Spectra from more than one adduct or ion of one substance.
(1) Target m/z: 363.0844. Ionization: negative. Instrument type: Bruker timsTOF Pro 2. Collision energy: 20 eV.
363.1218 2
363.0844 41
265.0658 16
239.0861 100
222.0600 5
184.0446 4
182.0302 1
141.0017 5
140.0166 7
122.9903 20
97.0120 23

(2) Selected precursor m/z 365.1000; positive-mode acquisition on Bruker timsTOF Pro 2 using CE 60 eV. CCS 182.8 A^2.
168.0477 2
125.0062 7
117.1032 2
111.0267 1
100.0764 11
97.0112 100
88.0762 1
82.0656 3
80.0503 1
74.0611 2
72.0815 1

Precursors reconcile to 364.0917 from 363.0844 as [M-H]-, 364.0927 from 365.1000 as [M+H]+.
1. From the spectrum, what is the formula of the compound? C17H20N2O3S2
2. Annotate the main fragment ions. from the [M-H]- precursor, 265.0658 C12H13N2O3S-, 239.0861 C11H15N2O2S-, 140.0166 C6H6NOS-, 122.9903 C6H3OS-, 97.0120 C5H5S-
3. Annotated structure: O=C(Cc1cccs1)NCC1CN(C(=O)Cc2cccs2)CCO1
4. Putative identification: 2-(thiophen-2-yl)-N-({4-[2-(thiophen-2-yl)acetyl]morpholin-2-yl}methyl)acetamide
